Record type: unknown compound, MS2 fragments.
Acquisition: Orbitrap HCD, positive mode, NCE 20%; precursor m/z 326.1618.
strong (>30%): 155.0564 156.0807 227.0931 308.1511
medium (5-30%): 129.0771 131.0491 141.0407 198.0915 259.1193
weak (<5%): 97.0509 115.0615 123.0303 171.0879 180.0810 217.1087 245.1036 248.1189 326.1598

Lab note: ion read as [M+H]+, so M = 326.1618 - 1.0073 = 325.1545 Da.
Neutral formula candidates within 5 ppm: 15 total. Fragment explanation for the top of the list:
C9H21ClFN9O +1.1 ppm, 88%
C14H20FN5O3 -1.5 ppm, 81%
C17H19N5O2 +2.0 ppm, 100%
C12H20ClN9 +4.6 ppm, 71%
Under C17H19N5O2, m/z 171.0879 reads as C6H11N4O2+; under C9H21ClFN9O it has no valid formula.
Taking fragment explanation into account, C17H19N5O2 ranks highest (+2.0 ppm; RDBE 11).
Proposed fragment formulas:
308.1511 C17H18N5O+, loss of water (H2O)
227.0931 C12H11N4O+, loss of C5H9NO
156.0807 C11H10N+, loss of C6H10N4O2
155.0564 C5H7N4O2+, loss of C12H13N
129.0771 C4H9N4O+, loss of C13H11NO
Rough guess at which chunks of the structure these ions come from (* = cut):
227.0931 *Cc1nc(NC(=O)CC(*)c2ccccc2)n[nH]1
156.0807 *C(c1ccccc1)n1cccc1
155.0564 *C(=O)Nc1n[nH]c(COC)n1
129.0771 *Nc1n[nH]c(COC)n1
What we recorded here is N-(3-(methoxymethyl)-1H-1,2,4-triazol-5-yl)-3-phenyl-3-(1H-pyrrol-1-yl)propanamide, with formula C17H19N5O2 and SMILES N(C(=O)CC(c1ccccc1)n1cccc1)c1n[nH]c(COC)n1.
